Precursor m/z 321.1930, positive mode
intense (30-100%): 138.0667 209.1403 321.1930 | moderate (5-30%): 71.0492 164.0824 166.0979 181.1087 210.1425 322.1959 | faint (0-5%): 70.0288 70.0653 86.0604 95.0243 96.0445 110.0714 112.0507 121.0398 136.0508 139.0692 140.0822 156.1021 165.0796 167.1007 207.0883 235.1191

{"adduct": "[M+H]+", "neutral_mass": "320.1848", "candidate_formulas": "C16H24N4O3 (+2.8 ppm), C16H24F4N2 (-5.7 ppm), C10H25N8O2P (+6.0 ppm), C16H27ClF2N2 (+8.2 ppm); 19 CHNOPSFCl formulas within 10 ppm", "formula": "C16H24N4O3", "fragments": "209.1403 C10H17N4O+, 166.0979 C8H12N3O+, 138.0667 C6H8N3O+", "name": "1-[4-(4-ethoxypyrimidin-2-yl)piperazin-1-yl]-2-(oxolan-2-yl)ethan-1-one", "smiles": "C1COC(CC(=O)N2CCN(c3nccc(OCC)n3)CC2)C1", "instrument": "Bruker timsTOF Pro 2", "collision_energy": "20/40/60 eV combined", "ccs": "170.3"}
